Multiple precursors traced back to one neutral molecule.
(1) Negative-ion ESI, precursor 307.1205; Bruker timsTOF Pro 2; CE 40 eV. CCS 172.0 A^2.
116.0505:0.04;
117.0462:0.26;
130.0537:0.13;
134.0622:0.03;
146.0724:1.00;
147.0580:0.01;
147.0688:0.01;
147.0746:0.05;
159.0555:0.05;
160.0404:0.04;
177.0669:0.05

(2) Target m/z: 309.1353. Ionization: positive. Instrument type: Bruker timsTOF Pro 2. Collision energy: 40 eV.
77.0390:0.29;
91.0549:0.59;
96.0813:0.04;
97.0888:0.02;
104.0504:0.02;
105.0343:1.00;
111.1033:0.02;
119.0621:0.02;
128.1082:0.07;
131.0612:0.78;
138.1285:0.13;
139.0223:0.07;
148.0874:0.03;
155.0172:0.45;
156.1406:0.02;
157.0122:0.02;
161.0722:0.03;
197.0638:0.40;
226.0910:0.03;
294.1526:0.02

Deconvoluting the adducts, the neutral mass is 308.1278 from 307.1205 as [M-H]-, 308.1280 from 309.1353 as [M+H]+.
1. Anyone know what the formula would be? C17H16N4O2
2. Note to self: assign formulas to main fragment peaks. from the [M-H]- precursor, 177.0669 C9H9N2O2-; 159.0555 C9H7N2O-; 146.0724 C8H8N3-; 130.0537 C8H6N2-; 117.0462 C7H5N2-
3. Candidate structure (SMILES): O=C(CNC(=O)c1ccccc1)NCc1nc2ccccc2[nH]1
4. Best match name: N-[(1H-1,3-benzodiazol-2-yl)methyl]-2-(phenylformamido)acetamide
